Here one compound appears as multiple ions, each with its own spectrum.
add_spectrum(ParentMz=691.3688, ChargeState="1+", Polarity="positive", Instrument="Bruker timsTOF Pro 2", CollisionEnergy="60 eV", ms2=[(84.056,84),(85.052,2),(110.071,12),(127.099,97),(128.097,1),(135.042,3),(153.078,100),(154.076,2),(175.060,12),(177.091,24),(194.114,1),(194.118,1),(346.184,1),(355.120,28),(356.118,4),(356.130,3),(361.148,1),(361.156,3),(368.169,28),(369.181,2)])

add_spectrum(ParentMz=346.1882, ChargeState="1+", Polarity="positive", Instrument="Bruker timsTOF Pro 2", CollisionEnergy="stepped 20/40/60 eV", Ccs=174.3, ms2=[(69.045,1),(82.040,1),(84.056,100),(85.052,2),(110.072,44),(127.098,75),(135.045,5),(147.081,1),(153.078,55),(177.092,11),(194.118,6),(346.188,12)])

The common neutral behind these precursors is 345.1808 from 691.3688 as [2M+H]+; 345.1809 from 346.1882 as [M+H]+.
formula: C17H23N5O3
fragments: from the [M+H]+ precursor, 177.092 C11H13O2+; 153.078 C6H9N4O+; 127.098 C5H11N4+; 110.072 C5H8N3+; 84.056 C3H6N3+
smiles: CC(NC(=O)NCC(C)(C)c1ccc2c(c1)OCO2)c1nncn1C
name: 3-[2-(1,3-dioxaindan-5-yl)-2-methylpropyl]-1-[1-(4-methyl-4H-1,2,4-triazol-3-yl)ethyl]urea
